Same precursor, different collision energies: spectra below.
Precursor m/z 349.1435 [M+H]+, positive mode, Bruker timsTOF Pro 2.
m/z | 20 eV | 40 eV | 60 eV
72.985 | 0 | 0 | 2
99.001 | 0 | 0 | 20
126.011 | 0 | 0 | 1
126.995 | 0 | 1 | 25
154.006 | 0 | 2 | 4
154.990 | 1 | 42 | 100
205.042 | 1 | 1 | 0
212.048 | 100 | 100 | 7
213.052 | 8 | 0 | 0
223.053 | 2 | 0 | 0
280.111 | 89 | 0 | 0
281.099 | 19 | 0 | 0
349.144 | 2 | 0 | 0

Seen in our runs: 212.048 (C10H11ClNO2+) tops the low-energy scan, 154.990 (C7H4ClO2+) tops the high-energy scan.
Question: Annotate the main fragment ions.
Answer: 280.111 C15H19ClNO2+, 212.048 C10H11ClNO2+, 154.990 C7H4ClO2+, 126.995 C6H4ClO+, 99.001 C5H4Cl+
Question: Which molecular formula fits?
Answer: C17H21ClN4O2
Question: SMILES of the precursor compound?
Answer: c1(OC2CCCC2)ccc(Cl)cc1C(=O)NC(C)Cn1cncn1
Question: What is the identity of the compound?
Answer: 5-chloro-2-(cyclopentyloxy)-N-[1-(1H-1,2,4-triazol-1-yl)propan-2-yl]benzamide
